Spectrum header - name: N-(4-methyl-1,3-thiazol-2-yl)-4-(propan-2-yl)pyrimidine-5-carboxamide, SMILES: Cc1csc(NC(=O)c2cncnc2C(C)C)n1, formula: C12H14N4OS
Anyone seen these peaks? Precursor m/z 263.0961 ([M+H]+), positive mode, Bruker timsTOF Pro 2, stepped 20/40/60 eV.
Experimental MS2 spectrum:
- 67.0547 ... 0.03
- 73.0112 ... 0.04
- 77.0394 ... 0.06
- 88.0221 ... 0.05
- 94.0657 ... 0.10
- 104.0499 ... 0.06 <C7H6N+>
- 115.0327 ... 1.00 <C4H7N2S+>
- 119.0606 ... 0.03 <C7H7N2+>
- 121.0766 ... 0.10 <C7H9N2+>
- 131.0608 ... 0.13 <C8H7N2+>
- 149.0712 ... 0.61 <C8H9N2O+>
- 219.0591 ... 0.02
- 246.0705 ... 0.06 <C12H12N3OS+>
- 263.0962 ... 0.25 <C12H15N4OS+>
CCS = 163.7
